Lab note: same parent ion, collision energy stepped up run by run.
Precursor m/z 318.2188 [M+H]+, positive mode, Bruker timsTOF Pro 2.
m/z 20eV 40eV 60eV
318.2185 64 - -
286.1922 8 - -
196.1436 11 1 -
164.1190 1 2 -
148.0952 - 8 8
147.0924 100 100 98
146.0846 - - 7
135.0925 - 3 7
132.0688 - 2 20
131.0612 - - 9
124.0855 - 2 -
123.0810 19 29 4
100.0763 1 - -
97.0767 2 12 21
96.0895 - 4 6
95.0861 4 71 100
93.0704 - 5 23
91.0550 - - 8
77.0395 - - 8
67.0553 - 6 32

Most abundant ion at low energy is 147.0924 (C9H11N2+); at high energy it is 95.0861 (C7H11+).
fragments	196.1436 C10H18N3O+, 147.0924 C9H11N2+, 132.0688 C8H8N2+, 123.0810 C8H11O+, 97.0767 C5H9N2+, 95.0861 C7H11+, 93.0704 C7H9+, 67.0553 C5H7+
formula	C18H27N3O2
smiles	COC1CC(c2nc(C)c(C)[nH]2)N(C(=O)C(C)=C2CCCC2)C1
